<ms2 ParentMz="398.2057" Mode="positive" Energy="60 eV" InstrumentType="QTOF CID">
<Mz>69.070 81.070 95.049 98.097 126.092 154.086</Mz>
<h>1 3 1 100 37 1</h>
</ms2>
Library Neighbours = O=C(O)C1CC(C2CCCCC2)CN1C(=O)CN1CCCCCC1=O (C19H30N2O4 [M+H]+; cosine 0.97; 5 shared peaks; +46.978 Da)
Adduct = [M+H]+
Formula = C20H26F3N3O2
Smiles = O=C(CN1CCCCCC1=O)Nc1cc(C(F)(F)F)ccc1N1CCCCC1
